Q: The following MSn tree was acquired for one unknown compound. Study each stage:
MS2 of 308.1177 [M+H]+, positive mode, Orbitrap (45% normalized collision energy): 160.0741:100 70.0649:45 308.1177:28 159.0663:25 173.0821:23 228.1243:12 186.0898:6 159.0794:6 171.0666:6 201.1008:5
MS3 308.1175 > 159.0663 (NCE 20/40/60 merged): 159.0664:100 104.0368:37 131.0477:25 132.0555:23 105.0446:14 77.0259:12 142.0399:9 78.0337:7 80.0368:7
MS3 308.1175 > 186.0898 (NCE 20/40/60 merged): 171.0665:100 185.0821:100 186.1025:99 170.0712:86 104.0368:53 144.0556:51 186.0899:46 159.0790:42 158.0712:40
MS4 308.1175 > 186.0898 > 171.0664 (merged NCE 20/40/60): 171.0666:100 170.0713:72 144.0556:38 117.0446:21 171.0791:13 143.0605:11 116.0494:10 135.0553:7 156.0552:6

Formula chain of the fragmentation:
C13H18N5O2S+ -(C5H11NO2S)-> C8H7N4+
C13H18N5O2S+ -(C3H8NO2S)-> C10H10N4+ -(CH3)-> C9H7N4+
MolecularFormula: C13H17N5O2S
Proposed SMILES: CN(C1CCN(c2ncnc3ncccc23)C1)S(C)(=O)=O
State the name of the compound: N-methyl-N-(1-{pyrido[2,3-d]pyrimidin-4-yl}pyrrolidin-3-yl)methanesulfonamide
